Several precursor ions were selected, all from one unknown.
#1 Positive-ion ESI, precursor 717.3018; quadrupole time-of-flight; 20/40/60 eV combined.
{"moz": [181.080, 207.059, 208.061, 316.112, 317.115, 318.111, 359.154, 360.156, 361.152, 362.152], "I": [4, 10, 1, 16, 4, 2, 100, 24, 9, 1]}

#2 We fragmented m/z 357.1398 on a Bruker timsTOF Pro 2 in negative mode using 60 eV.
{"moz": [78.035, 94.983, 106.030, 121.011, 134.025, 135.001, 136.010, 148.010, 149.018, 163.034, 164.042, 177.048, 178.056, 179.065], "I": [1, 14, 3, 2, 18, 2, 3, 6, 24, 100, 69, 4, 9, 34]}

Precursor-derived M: 358.1473 from 717.3018 as [2M+H]+, 358.1471 from 357.1398 as [M-H]-.
FORMULA	C18H22N4O2S
FRAGMENTS	from the [2M+H]+ precursor, 359.154 C18H23N4O2S+; 316.112 C16H18N3O2S+; 207.059 C10H11N2OS+; 181.080 C9H13N2S+
SMILES	CC(C)c1nn(C)c2sc(C(=O)Nc3ccc(OCCN)cc3)cc12
NAME	N-[4-(2-aminoethoxy)phenyl]-1-methyl-3-(propan-2-yl)-1H-thieno[2,3-c]pyrazole-5-carboxamide
